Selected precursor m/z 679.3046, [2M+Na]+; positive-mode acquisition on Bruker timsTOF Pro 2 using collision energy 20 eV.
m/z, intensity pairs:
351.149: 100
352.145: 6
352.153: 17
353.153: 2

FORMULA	C19H21FN2O2
PRECURSOR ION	C38H42F2N4NaO4+
